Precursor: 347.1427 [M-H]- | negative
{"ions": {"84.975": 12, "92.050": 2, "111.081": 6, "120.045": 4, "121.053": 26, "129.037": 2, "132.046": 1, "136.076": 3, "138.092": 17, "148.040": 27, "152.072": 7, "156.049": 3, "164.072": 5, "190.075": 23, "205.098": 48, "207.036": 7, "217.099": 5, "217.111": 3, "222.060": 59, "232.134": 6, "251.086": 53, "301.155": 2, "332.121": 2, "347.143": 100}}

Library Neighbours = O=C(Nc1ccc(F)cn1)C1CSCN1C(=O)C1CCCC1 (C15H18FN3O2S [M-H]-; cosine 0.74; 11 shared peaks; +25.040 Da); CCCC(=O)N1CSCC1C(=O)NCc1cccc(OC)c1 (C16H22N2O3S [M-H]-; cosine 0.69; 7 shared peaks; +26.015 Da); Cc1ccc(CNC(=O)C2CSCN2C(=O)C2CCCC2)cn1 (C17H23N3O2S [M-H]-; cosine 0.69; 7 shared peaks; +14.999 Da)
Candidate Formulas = C19H17FN6 (+0.3 ppm), C18H24N2O3S (-2.3 ppm), C14H26ClN4O2P (+5.1 ppm), C14H23F2N4O2P (-7.7 ppm), C13H24N4O5S (+9.3 ppm); 68 CHNOPSFCl formulas within 10 ppm
Formula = C18H24N2O3S
Fragments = 251.086 C12H15N2O2S-, 222.060 C11H12NO2S-, 205.098 C11H13N2O2-, 190.075 C10H10N2O2-, 148.040 C8H6NO2-, 138.092 C8H12NO-, 121.053 C7H7NO-, 84.975 C3HOS-
Rdbe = 8
Groups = amide; methoxy; thioether; benzene ring
Smiles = C1(C(=O)Nc2ccc(OC)cc2C)CSCN1C(=O)C1CCCC1
Instrument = Bruker timsTOF Pro 2
Collision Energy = 20/40/60 eV combined
Ccs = 196.3
